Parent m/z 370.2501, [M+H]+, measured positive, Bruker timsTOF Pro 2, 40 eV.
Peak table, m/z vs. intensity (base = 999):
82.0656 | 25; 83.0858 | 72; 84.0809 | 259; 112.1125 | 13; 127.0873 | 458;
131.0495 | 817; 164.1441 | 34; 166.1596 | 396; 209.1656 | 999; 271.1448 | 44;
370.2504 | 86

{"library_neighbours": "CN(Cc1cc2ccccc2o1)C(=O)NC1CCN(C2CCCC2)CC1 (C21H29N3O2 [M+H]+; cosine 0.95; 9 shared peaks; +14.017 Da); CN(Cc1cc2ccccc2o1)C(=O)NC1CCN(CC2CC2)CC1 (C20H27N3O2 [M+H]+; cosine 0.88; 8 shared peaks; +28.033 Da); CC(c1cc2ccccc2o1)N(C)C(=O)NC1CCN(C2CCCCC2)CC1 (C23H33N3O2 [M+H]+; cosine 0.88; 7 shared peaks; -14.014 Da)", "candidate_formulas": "C22H31N3O2 (+3.2 ppm), C14H35N5O4S (+5.0 ppm), C19H32F5N (-7.2 ppm); 32 CHNOPSFCl formulas within 10 ppm", "formula": "C22H31N3O2", "smiles": "CN(Cc1cc2ccccc2o1)C(=O)NC1CCN(C2CCCCC2)CC1", "name": "3-[(1-benzofuran-2-yl)methyl]-1-(1-cyclohexylpiperidin-4-yl)-3-methylurea"}
